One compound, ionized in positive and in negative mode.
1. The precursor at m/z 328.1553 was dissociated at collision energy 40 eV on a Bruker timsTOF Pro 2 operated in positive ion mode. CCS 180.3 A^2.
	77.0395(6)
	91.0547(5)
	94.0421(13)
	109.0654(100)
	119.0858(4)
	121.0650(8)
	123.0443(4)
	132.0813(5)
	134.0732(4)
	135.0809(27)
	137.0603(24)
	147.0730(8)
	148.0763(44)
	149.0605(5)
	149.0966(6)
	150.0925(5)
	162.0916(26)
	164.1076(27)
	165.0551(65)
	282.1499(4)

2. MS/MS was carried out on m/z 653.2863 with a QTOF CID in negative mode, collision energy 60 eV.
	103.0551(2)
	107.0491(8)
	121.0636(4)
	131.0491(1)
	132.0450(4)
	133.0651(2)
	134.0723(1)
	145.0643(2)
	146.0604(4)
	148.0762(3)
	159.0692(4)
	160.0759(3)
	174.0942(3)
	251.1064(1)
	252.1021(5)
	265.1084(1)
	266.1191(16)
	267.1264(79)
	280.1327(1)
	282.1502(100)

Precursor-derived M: 327.1480 from 328.1553 as [M+H]+, 327.1468 from 653.2863 as [2M-H]-.
Formula	C19H21NO4
Fragments	from the [M+H]+ precursor, 165.0551 C9H9O3+, 164.1076 C10H14NO+, 148.0763 C9H10NO+, 135.0809 C9H11O+, 109.0654 C7H9O+
Smiles	COc1cccc(C(C(=O)O)N2CCc3cc(OC)ccc3C2)c1
Name	2-(6-methoxy-1,2,3,4-tetrahydroisoquinolin-2-yl)-2-(3-methoxyphenyl)acetic acid
